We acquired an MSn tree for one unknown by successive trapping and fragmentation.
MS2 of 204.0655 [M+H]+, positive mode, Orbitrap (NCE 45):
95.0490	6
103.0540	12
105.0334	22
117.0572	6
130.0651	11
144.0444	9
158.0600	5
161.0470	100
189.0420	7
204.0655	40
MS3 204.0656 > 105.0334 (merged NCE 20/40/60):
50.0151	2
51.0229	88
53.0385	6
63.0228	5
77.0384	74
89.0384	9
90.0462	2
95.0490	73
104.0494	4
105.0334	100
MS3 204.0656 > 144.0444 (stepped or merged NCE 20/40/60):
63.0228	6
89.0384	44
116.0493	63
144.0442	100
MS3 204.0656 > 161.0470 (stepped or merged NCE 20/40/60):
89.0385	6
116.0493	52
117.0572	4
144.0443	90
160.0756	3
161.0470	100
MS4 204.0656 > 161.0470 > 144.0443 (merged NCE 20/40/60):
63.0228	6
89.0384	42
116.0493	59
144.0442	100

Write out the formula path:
C11H10NO3+ -(C2H4O2)-> C9H6NO+
C11H10NO3+ -(C2H3O)-> C9H7NO2+ -(HO)-> C9H6NO+
What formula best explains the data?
C11H9NO3
Please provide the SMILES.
O=C(O)Cc1cc(-c2ccccc2)on1
